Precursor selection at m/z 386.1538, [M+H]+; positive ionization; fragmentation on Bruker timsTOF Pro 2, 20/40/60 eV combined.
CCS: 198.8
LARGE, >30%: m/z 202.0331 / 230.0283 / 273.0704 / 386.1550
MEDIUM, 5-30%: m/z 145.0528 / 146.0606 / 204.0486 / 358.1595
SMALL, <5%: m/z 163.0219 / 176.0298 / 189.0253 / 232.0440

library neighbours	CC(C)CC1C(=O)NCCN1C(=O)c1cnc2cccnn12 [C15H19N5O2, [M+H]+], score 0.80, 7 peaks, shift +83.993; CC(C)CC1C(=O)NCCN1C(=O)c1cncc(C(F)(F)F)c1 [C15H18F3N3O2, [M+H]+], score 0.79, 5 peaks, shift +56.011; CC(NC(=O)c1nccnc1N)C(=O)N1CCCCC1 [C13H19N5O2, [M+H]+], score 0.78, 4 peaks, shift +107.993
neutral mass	385.1460
candidate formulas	C20H23N3O3S (+1.3 ppm), C11H23N5O10 (+5.3 ppm), C16H29ClFNO4S (-6.4 ppm), C15H21F2N7OS (-8.1 ppm), C8H20F5N9OS (+8.7 ppm); 103 CHNOPSFCl formulas within 10 ppm
formula	C20H23N3O3S
fragments	358.1595 C19H24N3O2S+, 273.0704 C14H13N2O2S+, 230.0283 C12H8NO2S+, 204.0486 C11H10NOS+, 202.0331 C11H8NOS+, 176.0298 C8H6N3S+
neutral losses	CO (carbon monoxide) to 358.1595
groups	amide; lactam; benzene ring; piperazine; thiazole
smiles	CC(C)CC1C(=O)NCCN1C(=O)c1cnc(-c2ccc3c(c2)CCO3)s1
